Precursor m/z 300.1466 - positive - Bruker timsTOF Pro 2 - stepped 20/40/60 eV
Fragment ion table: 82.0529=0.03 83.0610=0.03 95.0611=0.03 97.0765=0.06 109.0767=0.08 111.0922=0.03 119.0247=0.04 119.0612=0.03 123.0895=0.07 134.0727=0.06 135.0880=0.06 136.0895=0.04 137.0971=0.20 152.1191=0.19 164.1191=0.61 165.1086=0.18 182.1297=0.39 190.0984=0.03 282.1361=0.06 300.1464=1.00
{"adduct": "[M+H]+", "neutral_mass": "299.1382", "precursor_ion": "C15H18N5O2+", "fragments": "282.1361 C15H16N5O+, 182.1297 C9H16N3O+, 164.1191 C9H14N3+, 152.1191 C8H14N3+, 109.0767 C6H9N2+", "neutral_losses": "H2O (water) to 282.1361", "formula": "C15H17N5O2", "rdbe": "10", "groups": "amide, nitrile, imidazole", "smiles": "CCn1ccnc1C1OCCC1NC(=O)c1cc(C#N)c[nH]1", "name": "4-cyano-N-[(2S,3S)-2-(1-ethyl-1H-imidazol-2-yl)oxolan-3-yl]-1H-pyrrole-2-carboxamide"}
